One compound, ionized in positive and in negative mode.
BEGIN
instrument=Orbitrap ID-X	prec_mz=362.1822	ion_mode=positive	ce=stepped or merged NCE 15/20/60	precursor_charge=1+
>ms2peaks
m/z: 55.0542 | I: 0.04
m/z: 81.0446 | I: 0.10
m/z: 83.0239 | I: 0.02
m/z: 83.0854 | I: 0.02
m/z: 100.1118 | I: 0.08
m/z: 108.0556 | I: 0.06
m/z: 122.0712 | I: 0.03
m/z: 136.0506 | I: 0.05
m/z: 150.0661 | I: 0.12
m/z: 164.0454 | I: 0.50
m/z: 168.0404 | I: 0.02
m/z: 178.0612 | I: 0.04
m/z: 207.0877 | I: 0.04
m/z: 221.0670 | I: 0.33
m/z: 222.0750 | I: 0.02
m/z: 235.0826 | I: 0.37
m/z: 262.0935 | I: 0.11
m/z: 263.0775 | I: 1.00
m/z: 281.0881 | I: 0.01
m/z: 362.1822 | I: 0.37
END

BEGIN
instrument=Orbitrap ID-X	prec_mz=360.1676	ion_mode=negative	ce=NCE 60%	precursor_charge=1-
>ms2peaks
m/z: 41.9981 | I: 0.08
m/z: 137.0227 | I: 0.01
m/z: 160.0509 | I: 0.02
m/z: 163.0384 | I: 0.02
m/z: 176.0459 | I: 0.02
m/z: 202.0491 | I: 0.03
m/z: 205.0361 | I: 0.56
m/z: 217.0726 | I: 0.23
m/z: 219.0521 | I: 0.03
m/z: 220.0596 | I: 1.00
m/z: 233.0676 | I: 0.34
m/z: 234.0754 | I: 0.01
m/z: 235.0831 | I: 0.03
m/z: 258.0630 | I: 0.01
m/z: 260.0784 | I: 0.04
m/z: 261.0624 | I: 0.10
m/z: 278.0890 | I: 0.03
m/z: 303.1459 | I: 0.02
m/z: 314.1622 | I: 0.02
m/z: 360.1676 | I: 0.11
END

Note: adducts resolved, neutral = 361.1749 from 362.1822 as [M+H]+, 361.1749 from 360.1676 as [M-H]-.
Give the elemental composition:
C17H23N5O4
Peak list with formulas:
from the [M+H]+ precursor, 263.0775 C11H11N4O4+, 262.0935 C11H12N5O3+, 235.0826 C10H11N4O3+, 221.0670 C9H9N4O3+, 100.1118 C6H14N+
SMILES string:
c1(=O)[nH]c2c(nc1CCC(=O)NC1CCCCC1)c(=O)n(C)c(=O)n2C
Identify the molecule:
N-cyclohexyl-3-(7-hydroxy-1,3-dimethyl-2,4-dioxo-1,2,3,4-tetrahydropteridin-6-yl)propanamide
